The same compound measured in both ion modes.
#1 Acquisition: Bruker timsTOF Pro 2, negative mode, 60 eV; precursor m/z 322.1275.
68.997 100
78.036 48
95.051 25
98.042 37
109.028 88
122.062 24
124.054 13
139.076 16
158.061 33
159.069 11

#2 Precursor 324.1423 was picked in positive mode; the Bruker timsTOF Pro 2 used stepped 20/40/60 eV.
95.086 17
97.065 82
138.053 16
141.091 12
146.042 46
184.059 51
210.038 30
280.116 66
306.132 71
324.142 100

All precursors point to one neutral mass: 323.1348 from 322.1275 as [M-H]-, 323.1350 from 324.1423 as [M+H]+.
{"formula": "C14H20F3NO4", "fragments": "from the [M-H]- precursor, 139.076 C8H11O2-, 109.028 C4H4F3-, 68.997 CF3-", "smiles": "CC1OC(C)C(C(=O)N2CCC(C(=O)O)(C(F)(F)F)C2)C1C", "name": "3-(trifluoromethyl)-1-(2,4,5-trimethyloxolane-3-carbonyl)pyrrolidine-3-carboxylic acid"}
